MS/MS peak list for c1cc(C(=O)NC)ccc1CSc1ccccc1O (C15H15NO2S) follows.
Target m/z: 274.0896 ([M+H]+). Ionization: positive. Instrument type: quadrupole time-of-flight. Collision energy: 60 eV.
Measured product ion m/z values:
(90.0465 100) C7H6+
(89.0388 45) C7H5+
(120.0814 28) C8H10N+
(118.0416 18) C8H6O+
(77.0387 6) C6H5+
(119.0728 4) C8H9N+
(116.0503 3) C8H6N+
(107.0491 3) C7H7O+
(79.0542 2) C6H7+
Collision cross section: 162.2
